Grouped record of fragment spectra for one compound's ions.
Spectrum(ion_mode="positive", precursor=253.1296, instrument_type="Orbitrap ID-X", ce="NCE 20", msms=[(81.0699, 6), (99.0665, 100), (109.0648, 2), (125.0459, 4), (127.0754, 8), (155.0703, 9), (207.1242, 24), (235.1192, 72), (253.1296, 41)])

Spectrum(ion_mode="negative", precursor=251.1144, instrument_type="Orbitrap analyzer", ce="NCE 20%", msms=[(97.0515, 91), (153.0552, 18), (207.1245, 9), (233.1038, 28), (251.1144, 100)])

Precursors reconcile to 252.1223 from 253.1296 as [M+H]+, 252.1217 from 251.1144 as [M-H]-.
Question: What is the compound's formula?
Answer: C11H16N4O3
Question: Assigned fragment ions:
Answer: from the [M+H]+ precursor, 235.1192 C11H15N4O2+; 207.1242 C10H15N4O+; 155.0703 C8H11O3+; 127.0754 C7H11O2+; 99.0665 C3H7N4+
Question: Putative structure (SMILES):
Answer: Cc1nc(NC(=O)C2CCCC(C(=O)O)C2)n[nH]1
